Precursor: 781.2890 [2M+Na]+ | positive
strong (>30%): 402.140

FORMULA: C22H19F2N3O
INSTRUMENT: Bruker timsTOF Pro 2
COLLISION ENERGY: 20 eV
CCS: 272.2
